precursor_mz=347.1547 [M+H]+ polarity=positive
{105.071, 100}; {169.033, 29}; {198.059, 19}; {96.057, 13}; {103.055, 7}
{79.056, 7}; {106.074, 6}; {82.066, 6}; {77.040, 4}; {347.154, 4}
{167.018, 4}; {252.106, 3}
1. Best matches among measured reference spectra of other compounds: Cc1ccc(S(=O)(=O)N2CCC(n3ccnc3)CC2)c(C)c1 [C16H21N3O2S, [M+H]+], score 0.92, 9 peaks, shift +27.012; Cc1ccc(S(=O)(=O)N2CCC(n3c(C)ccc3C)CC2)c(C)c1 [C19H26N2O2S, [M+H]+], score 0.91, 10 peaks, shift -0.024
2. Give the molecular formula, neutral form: C17H22N4O2S
3. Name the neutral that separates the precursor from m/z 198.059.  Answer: C8H11N3
4. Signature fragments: 77.040 = phenyl
5. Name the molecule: N-[1-(2-ethylbenzenesulfonyl)piperidin-4-yl]pyridazin-3-amine
6. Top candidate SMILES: CCc1ccccc1S(=O)(=O)N1CCC(Nc2cccnn2)CC1
7. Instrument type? Bruker timsTOF Pro 2
8. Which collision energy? 40 eV
9. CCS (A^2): 178.6
